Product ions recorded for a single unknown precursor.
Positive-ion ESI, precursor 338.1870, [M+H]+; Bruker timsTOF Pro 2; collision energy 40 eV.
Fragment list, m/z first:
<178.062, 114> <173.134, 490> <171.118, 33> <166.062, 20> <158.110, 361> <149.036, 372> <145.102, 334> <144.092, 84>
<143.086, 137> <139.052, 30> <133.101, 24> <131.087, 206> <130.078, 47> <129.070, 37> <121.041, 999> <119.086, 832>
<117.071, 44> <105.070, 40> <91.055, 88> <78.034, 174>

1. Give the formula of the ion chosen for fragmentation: C20H24N3O2+
2. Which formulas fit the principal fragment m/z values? 173.134 C13H17+, 158.110 C12H14+, 149.036 C7H5N2O2+, 145.102 C11H13+, 131.087 C10H11+, 121.041 C6H5N2O+, 119.086 C9H11+, 78.034 C5H4N+
3. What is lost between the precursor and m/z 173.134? C7H7N3O2
4. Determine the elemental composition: C20H23N3O2
5. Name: 6-[2-(2,3-dimethylphenyl)piperidine-1-carbonyl]pyridine-3-carboxamide
6. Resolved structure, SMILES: Cc1cccc(C2CCCCN2C(=O)c2ccc(C(N)=O)cn2)c1C
